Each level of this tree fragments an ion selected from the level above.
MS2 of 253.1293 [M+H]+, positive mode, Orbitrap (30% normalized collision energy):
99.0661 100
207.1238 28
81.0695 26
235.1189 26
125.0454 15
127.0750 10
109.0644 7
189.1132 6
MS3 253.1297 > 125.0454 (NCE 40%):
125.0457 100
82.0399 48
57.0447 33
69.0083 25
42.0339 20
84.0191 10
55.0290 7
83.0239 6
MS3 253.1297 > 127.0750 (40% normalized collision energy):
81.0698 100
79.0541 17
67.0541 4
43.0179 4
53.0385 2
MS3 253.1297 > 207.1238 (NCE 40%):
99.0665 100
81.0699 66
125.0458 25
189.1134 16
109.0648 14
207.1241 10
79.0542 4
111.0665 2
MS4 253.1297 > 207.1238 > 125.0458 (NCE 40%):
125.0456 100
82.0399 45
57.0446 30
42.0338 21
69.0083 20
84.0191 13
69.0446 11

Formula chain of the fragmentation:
C11H17N4O3+ -(C7H12O2)-> C4H5N4O+
C11H17N4O3+ -(C4H6N4O)-> C7H11O2+
C11H17N4O3+ -(CH2O2)-> C10H15N4O+ -(C6H10)-> C4H5N4O+
- Candidate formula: C11H16N4O3
- Any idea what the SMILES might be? Cc1nc(NC(=O)C2CCCC(C(=O)O)C2)n[nH]1
